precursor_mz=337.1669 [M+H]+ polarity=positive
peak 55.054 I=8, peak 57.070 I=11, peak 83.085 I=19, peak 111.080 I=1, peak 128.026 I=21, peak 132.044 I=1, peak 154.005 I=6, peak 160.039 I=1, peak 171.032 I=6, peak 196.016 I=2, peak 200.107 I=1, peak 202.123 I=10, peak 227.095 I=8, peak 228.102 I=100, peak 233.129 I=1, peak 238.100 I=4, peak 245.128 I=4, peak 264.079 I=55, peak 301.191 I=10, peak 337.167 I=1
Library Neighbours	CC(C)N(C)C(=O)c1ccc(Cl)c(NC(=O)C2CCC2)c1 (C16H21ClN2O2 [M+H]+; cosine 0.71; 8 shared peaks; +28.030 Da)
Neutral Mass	336.1605
Formula	C18H25ClN2O2
Fragments	264.079 C14H15ClNO2+; 228.102 C14H14NO2+; 128.026 C6H7ClN+
Diagnostic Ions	57.070 = butyl cation
Groups	amide, benzene ring, aryl chloride
Smiles	CC(C)CNC(=O)c1ccc(Cl)c(NC(=O)CC2CCCC2)c1
Instrument	Orbitrap ID-X
Collision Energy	NCE 45
